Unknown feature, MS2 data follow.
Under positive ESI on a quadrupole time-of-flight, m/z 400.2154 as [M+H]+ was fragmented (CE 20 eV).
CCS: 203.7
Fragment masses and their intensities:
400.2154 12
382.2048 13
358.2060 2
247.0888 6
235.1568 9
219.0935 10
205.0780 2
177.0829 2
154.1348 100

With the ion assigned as [M+H]+, the free molecule has mass 400.2154 - 1.0073 = 399.2081.
Within 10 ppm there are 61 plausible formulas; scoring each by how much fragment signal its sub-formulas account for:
C20H33NO5S +0.4 ppm, 100%
C22H30N3O2P +1.4 ppm, 100%
C19H31FN3O3P -1.5 ppm, 100%
C21H26FN5O2 +2.7 ppm, 100%
Product-ion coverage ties C21H26FN5O2 with C20H33NO5S; formula assigned as C21H26FN5O2 (+2.7 ppm, RDBE 11).
Explained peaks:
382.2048 C21H25FN5O+, loss of water (H2O)
247.0888 C13H12FN2O2+, loss of C8H15N3
219.0935 C12H12FN2O+, loss of C9H15N3O
154.1348 C8H16N3+, loss of C13H11FN2O2
Explained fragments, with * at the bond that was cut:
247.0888 *C(=O)C(Cc1c[nH]c2cc(F)ccc12)NC(C)=O
219.0935 *C(Cc1c[nH]c2cc(F)ccc12)NC(C)=O
154.1348 *Nc1cc(CC(C)(C)C)[nH]n1
These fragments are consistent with N-[3-(2,2-dimethylpropyl)-1H-pyrazol-5-yl]-2-acetamido-3-(6-fluoro-1H-indol-3-yl)propanamide, C21H26FN5O2 ([nH]1cc(CC(NC(C)=O)C(=O)Nc2cc(CC(C)(C)C)[nH]n2)c2ccc(F)cc12).
